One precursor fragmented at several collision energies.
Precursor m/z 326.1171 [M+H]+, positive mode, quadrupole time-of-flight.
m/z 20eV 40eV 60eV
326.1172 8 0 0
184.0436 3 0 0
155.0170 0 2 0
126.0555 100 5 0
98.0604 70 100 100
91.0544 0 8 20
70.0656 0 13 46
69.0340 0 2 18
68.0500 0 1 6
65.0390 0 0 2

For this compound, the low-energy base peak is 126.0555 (C6H8NO2+) and the high-energy base peak is 98.0604 (C5H8NO+).
Formula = C14H19N3O4S
Smiles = C(C(=O)NCc1cccc(S(=O)(=O)NC)c1)N1CCCC1=O
